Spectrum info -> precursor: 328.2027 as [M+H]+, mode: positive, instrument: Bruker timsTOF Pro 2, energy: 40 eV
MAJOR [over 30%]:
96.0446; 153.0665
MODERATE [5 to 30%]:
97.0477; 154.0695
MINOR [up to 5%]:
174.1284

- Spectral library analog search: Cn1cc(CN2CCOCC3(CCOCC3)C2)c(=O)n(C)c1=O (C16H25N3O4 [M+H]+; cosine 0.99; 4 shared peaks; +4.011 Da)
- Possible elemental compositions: C19H25N3O2 (+2.3 ppm), C17H30NO3P (-2.8 ppm), C18H30ClNO2 (-3.3 ppm), C9H23F2N9O2 (+3.5 ppm), C12H22FN9O (+7.0 ppm); 27 CHNOPSFCl formulas within 10 ppm
- Assigned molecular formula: C19H25N3O2
- Major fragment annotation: 153.0665 C7H9N2O2+
- Translate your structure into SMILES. Cn1cc(CN2CCCCC2Cc2ccccc2)c(=O)n(C)c1=O
